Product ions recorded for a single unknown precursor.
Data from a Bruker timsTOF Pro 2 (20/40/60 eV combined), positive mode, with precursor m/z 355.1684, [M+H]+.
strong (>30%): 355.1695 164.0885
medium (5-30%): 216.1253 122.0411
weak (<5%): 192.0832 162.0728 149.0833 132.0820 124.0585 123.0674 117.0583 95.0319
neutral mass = 354.1604
precursor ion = C18H20FN6O+
fragments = 192.0832 C11H11FNO+, 164.0885 C10H11FN+, 122.0411 C7H5FN+
formula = C18H19FN6O
rdbe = 12
groups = lactam; aniline nitrogen; benzene ring; pyrimidine; aryl fluoride
smiles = CCc1cc(NC2CCCN(c3ccccc3F)C2=O)n2ncnc2n1
name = 3-({5-ethyl-[1,2,4]triazolo[1,5-a]pyrimidin-7-yl}amino)-1-(2-fluorophenyl)piperidin-2-one
